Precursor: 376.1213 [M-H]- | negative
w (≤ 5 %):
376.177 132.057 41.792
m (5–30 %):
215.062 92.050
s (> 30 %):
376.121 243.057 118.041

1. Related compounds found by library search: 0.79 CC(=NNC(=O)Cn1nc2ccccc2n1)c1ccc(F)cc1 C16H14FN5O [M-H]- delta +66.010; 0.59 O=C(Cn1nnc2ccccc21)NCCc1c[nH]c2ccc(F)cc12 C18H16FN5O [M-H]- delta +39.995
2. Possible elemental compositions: C14H23F4NO4S (+0.5 ppm), C20H16FN5O2 (-0.6 ppm), C23H15N5O (+2.4 ppm), C15H16F5N5O (+2.9 ppm), C14H22Cl2FN7 (-3.2 ppm); 52 CHNOPSFCl formulas within 5 ppm
3. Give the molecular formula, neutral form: C20H16FN5O2
4. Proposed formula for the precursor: C20H15FN5O2-
5. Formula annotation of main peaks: 132.057 C7H6N3-, 118.041 C6H4N3-
6. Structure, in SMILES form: O=C(Cn1nnc2ccccc21)NCc1ccc(Oc2cccnc2)c(F)c1
7. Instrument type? Orbitrap ID-X
8. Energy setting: 20% (normalized)
